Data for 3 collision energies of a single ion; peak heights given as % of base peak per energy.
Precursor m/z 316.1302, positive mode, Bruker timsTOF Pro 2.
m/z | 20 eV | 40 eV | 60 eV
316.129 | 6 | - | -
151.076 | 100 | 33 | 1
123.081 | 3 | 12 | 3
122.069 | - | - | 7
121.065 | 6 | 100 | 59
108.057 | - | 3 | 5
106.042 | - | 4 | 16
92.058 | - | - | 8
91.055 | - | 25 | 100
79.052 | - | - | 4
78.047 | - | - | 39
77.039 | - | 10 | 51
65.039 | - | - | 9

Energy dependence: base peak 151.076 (C9H11O2+) at low CE -> 91.055 (C7H7+) at high CE.
1. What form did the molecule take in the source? [M+H]+
2. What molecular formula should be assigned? C16H17N3O4
3. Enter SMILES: COc1ccc(OC)c(CNc2nnc(-c3ccoc3C)o2)c1
